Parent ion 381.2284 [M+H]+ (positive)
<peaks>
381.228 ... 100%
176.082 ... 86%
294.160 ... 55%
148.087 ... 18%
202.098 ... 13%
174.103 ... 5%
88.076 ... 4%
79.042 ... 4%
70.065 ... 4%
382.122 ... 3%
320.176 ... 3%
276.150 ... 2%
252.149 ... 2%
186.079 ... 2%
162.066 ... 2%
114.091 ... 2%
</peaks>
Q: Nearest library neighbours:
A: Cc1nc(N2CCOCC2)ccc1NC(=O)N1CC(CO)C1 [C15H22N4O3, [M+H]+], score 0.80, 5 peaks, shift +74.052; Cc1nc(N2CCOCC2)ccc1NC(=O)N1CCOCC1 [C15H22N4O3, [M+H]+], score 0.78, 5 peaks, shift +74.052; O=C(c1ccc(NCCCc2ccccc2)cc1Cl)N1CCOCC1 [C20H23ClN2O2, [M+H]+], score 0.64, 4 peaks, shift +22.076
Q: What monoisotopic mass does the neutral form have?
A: 380.2212
Q: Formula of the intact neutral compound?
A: C22H28N4O2
Q: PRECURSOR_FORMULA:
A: C22H29N4O2+
Q: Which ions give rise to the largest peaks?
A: 294.160 C18H20N3O+; 176.082 C9H10N3O+; 148.087 C8H10N3+
Q: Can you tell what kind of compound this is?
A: Piperazines
Q: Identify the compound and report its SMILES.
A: Cc1cccc(C2CC(=O)c3c(C)nc(N4CCN(CCO)CC4)nc3C2)c1
Q: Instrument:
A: Orbitrap ID-X, MSn scans merged into one pseudo-MS2
Q: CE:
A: merged NCE 15/20/40/45/60
